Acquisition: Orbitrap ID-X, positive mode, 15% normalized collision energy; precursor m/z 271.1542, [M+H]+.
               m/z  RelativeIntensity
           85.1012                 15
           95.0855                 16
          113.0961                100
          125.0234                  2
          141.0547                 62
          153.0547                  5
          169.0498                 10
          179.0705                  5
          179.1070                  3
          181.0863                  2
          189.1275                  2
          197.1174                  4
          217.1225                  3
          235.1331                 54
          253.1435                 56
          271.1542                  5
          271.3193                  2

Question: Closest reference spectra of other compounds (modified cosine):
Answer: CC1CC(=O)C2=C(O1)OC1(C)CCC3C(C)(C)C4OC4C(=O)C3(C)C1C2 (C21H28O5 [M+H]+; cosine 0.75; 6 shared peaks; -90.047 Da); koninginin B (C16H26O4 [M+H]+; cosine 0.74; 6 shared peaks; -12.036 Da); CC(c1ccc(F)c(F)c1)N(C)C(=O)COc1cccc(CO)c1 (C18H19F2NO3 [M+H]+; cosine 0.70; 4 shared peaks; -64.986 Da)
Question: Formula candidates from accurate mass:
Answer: C10H18F4N4 (+0.6 ppm), C14H22O5 (+0.7 ppm), C12H24F2O2S (+1.5 ppm); 10 CHNOPSFCl formulas within 5 ppm
Question: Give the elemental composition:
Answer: C14H22O5
Question: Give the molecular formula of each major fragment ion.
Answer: 253.1435 C14H21O4+, 141.0547 C7H9O3+, 113.0961 C7H13O+
Question: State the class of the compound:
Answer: Pyrans / Pyranones and derivatives
Question: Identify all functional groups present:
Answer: alcohol
Question: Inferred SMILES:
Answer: Cc1c(O)cc(CC(O)C(C)C(O)C(C)C)oc1=O
